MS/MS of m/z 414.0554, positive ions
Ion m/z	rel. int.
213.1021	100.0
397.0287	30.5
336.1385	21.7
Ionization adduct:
[M+NH4]+
Anyone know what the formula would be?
C13H17ClN2O6S2
Identify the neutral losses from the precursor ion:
H3N (ammonia from the adduct) to 397.0287
Sum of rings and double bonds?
6
Predicted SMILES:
O=S(=O)(c1cc(Cl)cc(C(=O)O)c1)N1CCCN(S(C)(=O)=O)CC1
Instrument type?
Orbitrap ID-X
CE:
NCE 20%
